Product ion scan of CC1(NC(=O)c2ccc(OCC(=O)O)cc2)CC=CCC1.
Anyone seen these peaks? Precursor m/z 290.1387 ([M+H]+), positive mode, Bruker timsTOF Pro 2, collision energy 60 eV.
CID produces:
{"msms": [[121.0288,100],[77.0391,42],[93.0339,27],[179.0344,15],[95.0867,9],[103.0183,8],[107.0496,6],[79.0546,5]]}
CCS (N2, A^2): 170.7
